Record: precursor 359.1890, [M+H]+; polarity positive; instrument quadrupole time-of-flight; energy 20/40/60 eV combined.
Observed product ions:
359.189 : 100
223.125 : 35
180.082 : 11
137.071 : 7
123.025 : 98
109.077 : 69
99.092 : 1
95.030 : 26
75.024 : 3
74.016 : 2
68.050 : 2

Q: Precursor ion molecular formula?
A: C19H24FN4O2+
Q: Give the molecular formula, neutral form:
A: C19H23FN4O2
Q: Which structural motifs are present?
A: amide, benzene ring, pyrazole, aryl fluoride
Q: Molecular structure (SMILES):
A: Cc1n[nH]c(C)c1CC(=O)N1CCCN(C(=O)c2ccc(F)cc2)CC1
